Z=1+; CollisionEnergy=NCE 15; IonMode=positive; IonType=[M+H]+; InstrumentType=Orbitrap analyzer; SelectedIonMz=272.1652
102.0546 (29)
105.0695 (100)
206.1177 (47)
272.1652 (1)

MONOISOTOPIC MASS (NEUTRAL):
271.1572
Give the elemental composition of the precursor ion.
C17H22NO2+
Annotate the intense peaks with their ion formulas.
206.1177 C12H16NO2+; 105.0695 C8H9+; 102.0546 C4H8NO2+
How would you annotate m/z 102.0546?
C4H8NO2+
Which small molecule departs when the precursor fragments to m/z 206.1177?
C5H6
Determine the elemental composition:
C17H21NO2
Count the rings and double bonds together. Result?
8
Which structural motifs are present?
ester, tertiary amine, benzene ring, pyrrolidine
Canonical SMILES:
C1=CC2CC1C(C(=O)OCC)N2C(C)c1ccccc1
